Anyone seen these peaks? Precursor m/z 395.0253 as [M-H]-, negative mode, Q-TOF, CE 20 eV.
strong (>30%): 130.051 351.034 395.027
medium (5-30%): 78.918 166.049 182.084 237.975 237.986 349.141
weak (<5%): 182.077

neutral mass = 396.0321
precursor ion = C16H16BrN2O5-
neutral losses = CO2 (carbon dioxide) to 351.034
formula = C16H17BrN2O5
rdbe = 9
groups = carboxylic acid, amide, lactam, benzene ring, morpholine, aryl bromide
smiles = O=C(O)C1COCCN1C(=O)C1CCN(c2ccccc2Br)C1=O
